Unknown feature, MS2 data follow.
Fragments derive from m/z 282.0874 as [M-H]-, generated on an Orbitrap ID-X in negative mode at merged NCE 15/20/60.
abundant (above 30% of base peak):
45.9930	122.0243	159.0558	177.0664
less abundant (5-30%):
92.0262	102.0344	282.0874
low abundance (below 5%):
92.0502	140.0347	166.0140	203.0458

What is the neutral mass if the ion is [M-H]-? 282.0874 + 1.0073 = 283.0947 Da.
Mass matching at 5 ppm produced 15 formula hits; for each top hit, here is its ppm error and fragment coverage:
C9H14N7O2P +0.1 ppm, 97%
C8H10FN9O2 +1.9 ppm, 97%
C15H13N3O3 -3.6 ppm, 99%
C7H15ClFN7O2 -4.6 ppm, 81%
C8H18N3O6P +4.8 ppm, 82%
Fragment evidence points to C15H13N3O3; deviation -3.6 ppm, 11 rings plus double bonds.
My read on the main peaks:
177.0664 C9H9N2O2-, loss of C6H3NO
159.0558 C9H7N2O-, loss of C6H5NO2
122.0243 C6H4NO2-, loss of C9H8N2O
102.0344 C7H4N-, loss of C8H8N2O3
45.9930 NO2-, loss of C15H12N2O
Fragment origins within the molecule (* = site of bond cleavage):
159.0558 *C1Nc2ccccc2C(=O)N1C
122.0243 *c1ccc([N+](=O)[O-])cc1
Spectrum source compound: CN1C(=O)c2ccccc2NC1c1ccc([N+](=O)[O-])cc1, C15H13N3O3.
